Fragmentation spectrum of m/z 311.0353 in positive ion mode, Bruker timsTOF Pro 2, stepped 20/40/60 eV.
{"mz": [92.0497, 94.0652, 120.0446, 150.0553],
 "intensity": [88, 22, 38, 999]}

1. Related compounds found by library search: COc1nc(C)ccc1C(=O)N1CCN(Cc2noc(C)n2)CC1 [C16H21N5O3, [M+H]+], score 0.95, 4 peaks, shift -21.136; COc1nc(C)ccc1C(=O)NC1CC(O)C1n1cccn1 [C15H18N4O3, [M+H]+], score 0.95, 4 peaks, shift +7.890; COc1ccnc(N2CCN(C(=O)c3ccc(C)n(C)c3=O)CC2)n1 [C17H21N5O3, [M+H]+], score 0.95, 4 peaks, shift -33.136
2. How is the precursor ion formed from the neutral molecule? [M+H]+
3. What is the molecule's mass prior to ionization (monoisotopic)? 310.0276
4. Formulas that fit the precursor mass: C14H12Cl2N2O2 (+1.4 ppm), C10H12FO8P (+8.5 ppm), C14H11FO5S (-10.0 ppm); 93 CHNOPSFCl formulas within 10 ppm
5. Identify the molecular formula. C14H12Cl2N2O2
6. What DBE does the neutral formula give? 9
7. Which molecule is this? N-(3,4-dichlorophenyl)-1,6-dimethyl-2-oxo-1,2-dihydropyridine-3-carboxamide
8. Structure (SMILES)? Cn1c(C)ccc(C(=O)Nc2ccc(Cl)c(Cl)c2)c1=O
